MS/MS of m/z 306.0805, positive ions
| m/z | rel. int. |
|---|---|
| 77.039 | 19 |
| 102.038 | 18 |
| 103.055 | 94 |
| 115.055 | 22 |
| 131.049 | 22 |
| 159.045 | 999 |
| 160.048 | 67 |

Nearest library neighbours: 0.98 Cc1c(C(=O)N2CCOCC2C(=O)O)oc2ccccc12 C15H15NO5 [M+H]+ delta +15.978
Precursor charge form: [M+H]+
Assigned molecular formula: C15H15NO4S
Which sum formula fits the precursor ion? C15H16NO4S+
Peak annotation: 159.045 C10H7O2+; 103.055 C8H7+
Double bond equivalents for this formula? 9
Known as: 3-(3-methyl-1-benzofuran-2-amido)thiolane-3-carboxylic acid
Enter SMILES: Cc1c(C(=O)NC2(C(=O)O)CCSC2)oc2ccccc12
Instrument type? Bruker timsTOF Pro 2
Which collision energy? 40 eV
